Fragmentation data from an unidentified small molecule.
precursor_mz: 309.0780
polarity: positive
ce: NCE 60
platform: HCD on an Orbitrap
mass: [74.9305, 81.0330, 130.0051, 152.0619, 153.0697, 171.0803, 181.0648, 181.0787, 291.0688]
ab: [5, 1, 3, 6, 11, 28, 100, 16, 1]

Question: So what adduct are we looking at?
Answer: [M+H]+
Question: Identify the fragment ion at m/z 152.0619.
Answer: C12H8+
Question: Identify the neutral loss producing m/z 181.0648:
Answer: C5H5ClN2
Question: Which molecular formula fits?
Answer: C18H13ClN2O
Question: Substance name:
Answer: N-(5-chloro-2-pyridinyl)-1,2-dihydro-5-acenaphthylenecarboxamide
Question: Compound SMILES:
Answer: O=C(Nc1ccc(Cl)cn1)c1ccc2c3c(cccc13)CC2
